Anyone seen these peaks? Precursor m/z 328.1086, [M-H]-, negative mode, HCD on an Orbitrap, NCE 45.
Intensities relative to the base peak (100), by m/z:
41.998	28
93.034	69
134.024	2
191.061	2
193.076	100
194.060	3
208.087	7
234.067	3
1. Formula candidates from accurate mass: C12H19N5O4S (+0.3 ppm), C15H16ClN7 (+0.9 ppm), C20H15N3O2 (-1.7 ppm); 29 CHNOPSFCl formulas within 5 ppm
2. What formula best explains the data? C20H15N3O2
3. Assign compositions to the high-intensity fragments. 208.087 C13H10N3-, 193.076 C13H9N2-, 93.034 C6H5O-, 41.998 CNO-
4. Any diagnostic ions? 41.998 = cyanate
5. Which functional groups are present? amide, phenol, benzene ring, pyridine
6. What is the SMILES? O=C(NNc1c2ccccc2nc2ccccc12)c1ccc(O)cc1
